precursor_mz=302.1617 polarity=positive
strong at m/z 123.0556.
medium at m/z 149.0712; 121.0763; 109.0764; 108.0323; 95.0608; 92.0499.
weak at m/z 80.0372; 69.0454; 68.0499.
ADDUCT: [M+H]+
CANDIDATE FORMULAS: C9H25Cl2N7 (-1.4 ppm), C15H19N5O2 (+1.8 ppm), C13H24N3O3P (-3.7 ppm), C12H23ClF3N3 (+3.9 ppm); 23 CHNOPSFCl formulas within 10 ppm
FORMULA: C15H19N5O2
FRAGMENTS: 123.0556 C6H7N2O+; 109.0764 C6H9N2+; 92.0499 C6H6N+
SMILES: CCc1[nH]ncc1C(=O)N(C)CC(=O)Nc1cc(C)ccn1
NAME: 2-[1-(5-ethyl-1H-pyrazol-4-yl)-N-methylformamido]-N-(4-methylpyridin-2-yl)acetamide
INSTRUMENT: Bruker timsTOF Pro 2
COLLISION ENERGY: 60 eV
CCS: 173.8
